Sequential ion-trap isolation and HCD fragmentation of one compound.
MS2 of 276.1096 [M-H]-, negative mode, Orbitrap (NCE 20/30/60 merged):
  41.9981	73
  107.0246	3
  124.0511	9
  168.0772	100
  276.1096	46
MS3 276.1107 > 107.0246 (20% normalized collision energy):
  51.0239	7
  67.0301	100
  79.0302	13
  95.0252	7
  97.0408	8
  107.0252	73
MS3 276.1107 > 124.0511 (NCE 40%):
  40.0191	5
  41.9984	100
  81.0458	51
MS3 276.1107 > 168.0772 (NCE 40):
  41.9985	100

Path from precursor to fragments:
C12H14N5O3- -(C7H11N3O2)-> C5H3N2O-
C12H14N5O3- -(C7H8N2O2)-> C5H6N3O-
C12H14N5O3- -(C5H4N2O)-> C7H10N3O2-
- What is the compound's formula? C12H15N5O3
- SMILES: C1CN(C(=O)Cc2ccn[nH]2)CCC1c1n[nH]c(=O)o1
